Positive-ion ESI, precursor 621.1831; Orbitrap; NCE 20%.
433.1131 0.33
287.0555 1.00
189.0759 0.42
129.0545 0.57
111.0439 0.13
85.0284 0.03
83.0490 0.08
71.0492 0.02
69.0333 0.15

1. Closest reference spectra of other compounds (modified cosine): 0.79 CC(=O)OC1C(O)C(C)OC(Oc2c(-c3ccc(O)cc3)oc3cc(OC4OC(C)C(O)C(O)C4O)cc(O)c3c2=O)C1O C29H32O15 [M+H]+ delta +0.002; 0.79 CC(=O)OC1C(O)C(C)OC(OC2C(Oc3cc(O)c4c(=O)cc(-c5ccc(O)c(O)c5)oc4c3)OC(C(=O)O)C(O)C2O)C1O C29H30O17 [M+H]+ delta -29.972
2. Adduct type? [M+H]+
3. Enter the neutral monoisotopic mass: 620.1741
4. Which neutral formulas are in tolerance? C29H32O15 (+2.7 ppm), C20H41Cl2F2N4O7PS (-3.3 ppm), C24H36ClF3N2O9S (-3.9 ppm); 503 CHNOPSFCl formulas within 5 ppm
5. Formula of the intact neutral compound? C29H32O15
6. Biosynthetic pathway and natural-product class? Shikimates and Phenylpropanoids > Flavonoids > Flavonols
7. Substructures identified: ester; phenol; alcohol; glycoside; benzene ring
8. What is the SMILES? CC(=O)OC1C(C)OC(Oc2c(-c3ccc(O)cc3)oc3cc(OC4OC(C)C(O)C(O)C4O)cc(O)c3c2=O)C(O)C1O
